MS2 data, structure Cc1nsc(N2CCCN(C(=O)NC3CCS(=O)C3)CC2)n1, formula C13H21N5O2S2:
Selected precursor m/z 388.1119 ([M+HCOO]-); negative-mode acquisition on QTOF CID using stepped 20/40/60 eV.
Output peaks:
+++ over 30%: 197.0860	342.1069
++ 5 to 30%: 124.0888
Collision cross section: 192.2
